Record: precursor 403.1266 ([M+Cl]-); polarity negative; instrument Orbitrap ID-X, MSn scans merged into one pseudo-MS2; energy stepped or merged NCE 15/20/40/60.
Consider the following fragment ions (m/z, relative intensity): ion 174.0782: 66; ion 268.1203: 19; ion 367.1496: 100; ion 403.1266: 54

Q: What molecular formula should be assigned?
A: C16H19F3N6O
Q: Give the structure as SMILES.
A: C1CN(c2ccc(-c3ccnn3C)nn2)CCC1C(=O)NCC(F)(F)F
